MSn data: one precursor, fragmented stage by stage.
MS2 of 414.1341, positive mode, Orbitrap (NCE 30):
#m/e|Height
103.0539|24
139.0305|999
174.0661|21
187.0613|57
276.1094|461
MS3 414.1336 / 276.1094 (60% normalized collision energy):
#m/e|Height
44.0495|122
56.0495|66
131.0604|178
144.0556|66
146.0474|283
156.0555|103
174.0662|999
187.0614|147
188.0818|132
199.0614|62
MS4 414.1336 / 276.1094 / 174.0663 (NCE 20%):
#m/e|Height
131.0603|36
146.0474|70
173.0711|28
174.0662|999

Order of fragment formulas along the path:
C20H21ClN5O3+, minus C8H7Cl gives C12H14N5O3+, minus C3H6N2O2 gives C9H8N3O+
ADDUCT: [M+H]+
FORMULA: C20H20ClN5O3
SMILES: CC(c1ccccc1Cl)N1CCN(c2cc3nc[nH]c(=O)c3cc2[N+](=O)[O-])CC1
